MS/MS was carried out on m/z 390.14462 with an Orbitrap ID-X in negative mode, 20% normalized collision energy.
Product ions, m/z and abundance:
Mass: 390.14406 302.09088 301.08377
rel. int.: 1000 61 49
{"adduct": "[M-H]-", "formula": "C22H21N3O4", "class": "Benzodiazines", "smiles": "C#Cc1cccc(Nc2ncnc3cc4c(cc23)OCCOCCOCCO4)c1", "name": "Icotinib"}
